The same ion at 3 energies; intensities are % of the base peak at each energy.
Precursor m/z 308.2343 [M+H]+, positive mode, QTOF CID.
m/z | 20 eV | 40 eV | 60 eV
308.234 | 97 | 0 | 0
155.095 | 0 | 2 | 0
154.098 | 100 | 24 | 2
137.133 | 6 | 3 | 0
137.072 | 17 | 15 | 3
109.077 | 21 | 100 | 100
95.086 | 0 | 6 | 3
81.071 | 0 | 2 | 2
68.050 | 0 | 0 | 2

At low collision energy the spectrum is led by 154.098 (C7H12N3O+); at high energy, 109.077 (C6H9N2+) takes over.
fragments: 154.098 C7H12N3O+; 137.072 C7H9N2O+; 109.077 C6H9N2+
formula: C17H29N3O2
smiles: Cc1n[nH]c(C)c1CC(=O)NC1(CO)CC(C)CC(C)(C)C1
